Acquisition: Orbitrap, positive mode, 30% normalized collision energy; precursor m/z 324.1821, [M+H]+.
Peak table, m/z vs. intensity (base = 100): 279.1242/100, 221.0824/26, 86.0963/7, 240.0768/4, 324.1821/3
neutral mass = 323.1746
precursor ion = C18H22N5O+
fragments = 279.1242 C16H15N4O+, 221.0824 C13H9N4+, 86.0963 C5H12N+
neutral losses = C2H7N (dimethylamine or ethylamine) to 279.1242
formula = C18H21N5O
rdbe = 11
groups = amide; tertiary amine; benzene ring; pyridine; imidazole
smiles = n1c(-c2ccncc2)[nH]c2cccc(C(=O)NC(C)CN(C)C)c12
